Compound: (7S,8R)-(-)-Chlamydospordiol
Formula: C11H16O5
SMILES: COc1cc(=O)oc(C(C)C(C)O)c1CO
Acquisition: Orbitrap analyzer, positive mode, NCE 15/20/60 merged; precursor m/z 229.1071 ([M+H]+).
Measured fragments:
45.0335[28],55.0177[28],69.0696[42],79.0540[110],91.0540[68],95.0489[73],105.0697[38],106.0411[28],139.0756[29],149.0599[130],153.0548[51],165.0915[33],167.0705[1000],193.0863[203],229.1076[43]
